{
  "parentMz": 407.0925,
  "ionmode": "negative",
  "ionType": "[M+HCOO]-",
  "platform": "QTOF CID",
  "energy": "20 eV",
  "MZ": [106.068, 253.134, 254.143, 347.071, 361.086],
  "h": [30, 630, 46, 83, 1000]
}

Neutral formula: C17H18N2O5S
Which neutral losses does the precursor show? CH2O2 (formic acid from the adduct) to 361.086
SMILES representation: CNC(=O)c1ccc(S(=O)(=O)N(C)c2ccccc2C(=O)OC)cc1
